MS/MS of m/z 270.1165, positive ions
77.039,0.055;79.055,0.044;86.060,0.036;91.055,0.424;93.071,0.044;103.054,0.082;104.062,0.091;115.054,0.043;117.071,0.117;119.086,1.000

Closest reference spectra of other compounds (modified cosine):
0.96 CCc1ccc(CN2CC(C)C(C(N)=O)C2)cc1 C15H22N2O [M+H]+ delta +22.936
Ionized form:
[M+H]+
What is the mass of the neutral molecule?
269.1086
Candidate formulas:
C11H13F2N5O (+1.5 ppm), C13H19NO3S (+2.4 ppm), C14H12FN5 (+5.8 ppm), C7H20N5O2PS (+6.3 ppm), C11H16FN5S (-6.8 ppm); 15 CHNOPSFCl formulas within 10 ppm
Identify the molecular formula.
C13H19NO3S
Exercise: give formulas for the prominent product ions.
119.086 C9H11+; 117.071 C9H9+; 104.062 C8H8+; 103.054 C8H7+; 77.039 C6H5+
Indicative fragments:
77.039 = phenyl
DBE:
5
Which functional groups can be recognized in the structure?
sulfonamide; benzene ring; morpholine
2D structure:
Cc1cc(C)c(S(=O)(=O)N2CCOCC2)c(C)c1
Instrument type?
Bruker timsTOF Pro 2
Energy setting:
40 eV
Collision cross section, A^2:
154.7
